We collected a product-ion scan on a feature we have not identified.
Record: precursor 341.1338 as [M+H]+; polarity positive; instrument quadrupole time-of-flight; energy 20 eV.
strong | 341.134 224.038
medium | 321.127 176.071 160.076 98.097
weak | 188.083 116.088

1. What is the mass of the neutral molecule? 340.1257
2. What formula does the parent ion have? C16H22FN2O3S+
3. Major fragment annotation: 321.127 C16H21N2O3S+, 224.038 C10H10NO3S+, 98.097 C6H12N+
4. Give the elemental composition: C16H21FN2O3S
5. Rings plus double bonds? 7
6. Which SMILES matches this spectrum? CC1(F)CCCN(S(=O)(=O)c2ccc(N3CCCC3=O)cc2)C1
7. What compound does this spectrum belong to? 1-{4-[(3-fluoro-3-methylpiperidin-1-yl)sulfonyl]phenyl}pyrrolidin-2-one
